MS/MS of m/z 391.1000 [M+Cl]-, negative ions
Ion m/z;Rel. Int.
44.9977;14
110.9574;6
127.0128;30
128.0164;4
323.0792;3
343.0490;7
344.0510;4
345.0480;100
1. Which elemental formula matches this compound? C18H20N4O2S
2. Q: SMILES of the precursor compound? CN(C1CCN(c2ccc(C#N)nc2)C1)S(=O)(=O)Cc1ccccc1
3. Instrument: Orbitrap ID-X
4. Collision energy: NCE 15/20/60 merged
